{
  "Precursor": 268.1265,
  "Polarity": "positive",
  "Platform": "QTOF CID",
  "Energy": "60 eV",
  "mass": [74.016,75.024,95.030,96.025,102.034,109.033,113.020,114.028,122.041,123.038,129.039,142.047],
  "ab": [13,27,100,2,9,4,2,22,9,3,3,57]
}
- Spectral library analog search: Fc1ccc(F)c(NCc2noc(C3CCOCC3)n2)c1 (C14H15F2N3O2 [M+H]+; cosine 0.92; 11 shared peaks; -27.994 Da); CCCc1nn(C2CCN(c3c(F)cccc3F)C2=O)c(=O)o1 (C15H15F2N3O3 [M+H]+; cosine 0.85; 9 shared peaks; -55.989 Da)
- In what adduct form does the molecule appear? [M+H]+
- What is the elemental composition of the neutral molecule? C13H15F2N3O
- Which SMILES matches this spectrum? CCN(CCC#N)C(=O)CNc1cc(F)ccc1F
